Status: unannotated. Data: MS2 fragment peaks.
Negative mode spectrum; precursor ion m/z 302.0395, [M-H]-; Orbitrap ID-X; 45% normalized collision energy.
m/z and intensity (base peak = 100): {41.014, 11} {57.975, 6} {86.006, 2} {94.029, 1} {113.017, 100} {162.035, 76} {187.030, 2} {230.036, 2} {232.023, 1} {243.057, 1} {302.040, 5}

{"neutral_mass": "303.0478", "precursor_ion": "C14H9FN3O2S-", "formula": "C14H10FN3O2S", "rdbe": "11", "groups": "amide, benzene ring, pyridine, thiazole, aryl fluoride", "smiles": "Cc1cnc(NC(=O)c2c[nH]c3c(F)cccc3c2=O)s1"}
